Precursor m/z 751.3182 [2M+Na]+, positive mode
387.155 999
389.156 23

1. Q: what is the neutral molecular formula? C19H20N6O2
2. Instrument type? Bruker timsTOF Pro 2
3. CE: 60 eV
4. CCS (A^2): 260.6
